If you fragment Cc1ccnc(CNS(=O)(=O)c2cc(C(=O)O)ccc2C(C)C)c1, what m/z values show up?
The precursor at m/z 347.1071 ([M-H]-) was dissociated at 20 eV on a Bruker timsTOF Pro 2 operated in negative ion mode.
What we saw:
intense	303.117 [C16H19N2O2S-],347.106 [C17H19N2O4S-]
moderate	198.060 [C9H12NO2S-],227.038 [C10H11O4S-]
Collision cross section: 185.8
